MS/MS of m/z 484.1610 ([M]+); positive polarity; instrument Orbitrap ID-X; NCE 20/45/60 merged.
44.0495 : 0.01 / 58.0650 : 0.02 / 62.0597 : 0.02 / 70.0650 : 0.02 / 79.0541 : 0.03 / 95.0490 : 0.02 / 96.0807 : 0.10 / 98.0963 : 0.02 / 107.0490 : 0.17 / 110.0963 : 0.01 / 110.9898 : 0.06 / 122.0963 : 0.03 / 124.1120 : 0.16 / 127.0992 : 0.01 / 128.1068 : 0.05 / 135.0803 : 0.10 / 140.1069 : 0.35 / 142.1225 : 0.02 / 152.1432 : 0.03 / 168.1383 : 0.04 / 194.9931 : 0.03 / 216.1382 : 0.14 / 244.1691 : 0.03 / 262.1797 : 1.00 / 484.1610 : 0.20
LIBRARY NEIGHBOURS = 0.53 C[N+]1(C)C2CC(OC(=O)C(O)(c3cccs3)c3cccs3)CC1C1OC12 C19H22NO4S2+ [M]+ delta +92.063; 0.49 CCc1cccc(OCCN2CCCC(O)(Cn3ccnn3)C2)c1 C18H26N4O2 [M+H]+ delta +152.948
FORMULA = C26H30NO4S2+
PRECURSOR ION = C26H30NO4S2+
FRAGMENTS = 262.1797 C16H24NO2+, 216.1382 C14H18NO+, 140.1069 C8H14NO+, 135.0803 C9H11O+, 124.1120 C8H14N+, 110.9898 C5H3OS+, 107.0490 C7H7O+, 96.0807 C6H10N+
GROUPS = ester, alcohol, quaternary ammonium, benzene ring, piperidine, thiophene
SMILES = O=C(OC1C[N+]2(CCCOc3ccccc3)CCC1CC2)C(O)(c1cccs1)c1cccs1
NAME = Aclidinium
